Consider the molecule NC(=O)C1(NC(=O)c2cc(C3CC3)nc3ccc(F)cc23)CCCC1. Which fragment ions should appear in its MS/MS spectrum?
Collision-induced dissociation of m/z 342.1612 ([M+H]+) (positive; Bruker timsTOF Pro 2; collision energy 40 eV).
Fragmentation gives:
TALL, >30%	269.146, 297.140
MEDIUM, 5-30%	187.080
SHORT, <5%	201.096, 231.094, 252.119
CCS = 183.8
